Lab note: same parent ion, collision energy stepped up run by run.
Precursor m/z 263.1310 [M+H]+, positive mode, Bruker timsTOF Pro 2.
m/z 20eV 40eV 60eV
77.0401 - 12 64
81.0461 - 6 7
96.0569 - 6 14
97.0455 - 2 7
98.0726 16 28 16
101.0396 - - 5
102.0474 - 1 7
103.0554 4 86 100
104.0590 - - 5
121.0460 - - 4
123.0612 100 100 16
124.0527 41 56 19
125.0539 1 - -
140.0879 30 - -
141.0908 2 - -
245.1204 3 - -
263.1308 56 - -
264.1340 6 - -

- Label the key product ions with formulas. 140.0879 C8H11FN+, 123.0612 C8H8F+, 98.0726 C4H8N3+
- Which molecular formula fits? C13H15FN4O
- Structure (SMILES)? Cc1cc(NC(=O)NCCc2ccc(F)cc2)[nH]n1
